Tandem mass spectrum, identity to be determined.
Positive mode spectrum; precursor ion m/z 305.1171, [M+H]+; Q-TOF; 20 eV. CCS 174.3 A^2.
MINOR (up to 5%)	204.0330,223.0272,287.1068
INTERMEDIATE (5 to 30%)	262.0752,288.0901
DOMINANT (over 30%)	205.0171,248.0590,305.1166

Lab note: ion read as [M+H]+, so M = 305.1171 - 1.0073 = 304.1098 Da.
Only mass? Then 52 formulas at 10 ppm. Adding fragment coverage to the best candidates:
C12H20N2O5S +1.7 ppm, 99%
C15H17ClN4O +2.4 ppm, 99%
C14H17N4O2P +3.0 ppm, 99%
In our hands C15H17ClN4O and C12H20N2O5S covered the product ions equally; we went with C15H17ClN4O (+2.4 ppm, RDBE 9).
So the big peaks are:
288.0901 C15H15ClN3O+, loss of ammonia (H3N)
287.1068 C15H16ClN4+, loss of water (H2O)
262.0752 C13H13ClN3O+, loss of C2H5N
248.0590 C12H11ClN3O+, loss of C3H7N
205.0171 C10H6ClN2O+, loss of C5H12N2
Likely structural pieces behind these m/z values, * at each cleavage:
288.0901 *CCN(CC(*)C)C(=O)c1ccn(-c2cccc(Cl)c2)n1
205.0171 *C(=O)c1ccn(-c2cccc(Cl)c2)n1
Everything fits CC1CN(C(=O)c2ccn(-c3cccc(Cl)c3)n2)CCN1, a C15H17ClN4O molecule.
